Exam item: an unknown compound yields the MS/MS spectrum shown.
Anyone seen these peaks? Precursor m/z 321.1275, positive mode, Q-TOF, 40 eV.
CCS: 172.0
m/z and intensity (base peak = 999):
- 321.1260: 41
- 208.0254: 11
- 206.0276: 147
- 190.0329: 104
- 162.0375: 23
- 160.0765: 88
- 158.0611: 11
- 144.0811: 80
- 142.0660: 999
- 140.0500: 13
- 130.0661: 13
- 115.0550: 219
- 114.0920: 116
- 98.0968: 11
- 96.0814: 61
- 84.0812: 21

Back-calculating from [M+H]+, 321.1275 - 1.0073 yields a neutral mass of 320.1202 Da.
10 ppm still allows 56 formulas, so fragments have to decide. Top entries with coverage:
C14H14F2N6O +1.6 ppm, 98%
C16H20N2O3S +2.4 ppm, 99%
C17H13FN6 +5.2 ppm, 82%
Same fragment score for C16H20N2O3S and C14H14F2N6O; reported formula C16H20N2O3S (error +2.4 ppm, RDBE 8).
Given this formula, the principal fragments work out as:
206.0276 C10H8NO2S+, loss of C6H13NO
190.0329 C10H8NOS+, loss of C6H13NO2
144.0811 C10H10N+, loss of C6H11NO3S
142.0660 C10H8N+, loss of C6H13NO3S
114.0920 C6H12NO+, loss of C10H9NO2S
96.0814 C6H10N+, loss of C10H11NO3S
Fragment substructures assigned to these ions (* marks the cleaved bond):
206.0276 *S(=O)(=O)c1cccc2cc(C)cnc12
144.0811 *c1cccc2cc(C)cnc12
142.0660 *c1cccc2cc(C)cnc12
114.0920 *N1CC(C)C(CO)C1
Best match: c1(C)cnc2c(S(=O)(=O)N3CC(C)C(CO)C3)cccc2c1 [C16H20N2O3S]
